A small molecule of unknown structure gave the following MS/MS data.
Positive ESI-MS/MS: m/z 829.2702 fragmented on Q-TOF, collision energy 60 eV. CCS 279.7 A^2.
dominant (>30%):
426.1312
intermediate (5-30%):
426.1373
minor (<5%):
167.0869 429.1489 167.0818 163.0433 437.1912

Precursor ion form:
[2M+Na]+
Neutral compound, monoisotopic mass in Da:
403.1420
Determine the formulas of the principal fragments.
426.1312 C24H21NNaO5+
Best-fit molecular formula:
C24H21NO5
Structure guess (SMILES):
O=C(COC(=O)c1ccc2c(c1)OCCO2)NC(c1ccccc1)c1ccccc1
